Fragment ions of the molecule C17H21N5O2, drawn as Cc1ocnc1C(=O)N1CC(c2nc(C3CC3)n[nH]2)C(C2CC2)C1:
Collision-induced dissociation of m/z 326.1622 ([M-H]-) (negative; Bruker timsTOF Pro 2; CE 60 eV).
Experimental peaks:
  Ion m/z      Int. Annotation
 105.0456         2   C6H5N2-
 107.0503         3    C7H7O-
 121.0658         4    C8H9O-
 134.0729        14   C7H8N3-
 147.0706         2
 147.0782         2   C8H9N3-
 158.0711         5   C9H8N3-
 160.0877         2  C9H10N3-
 174.1028       100 C10H12N3-
 186.0919         4
 188.1197         6 C11H14N3-
 217.1448        24 C12H17N4-
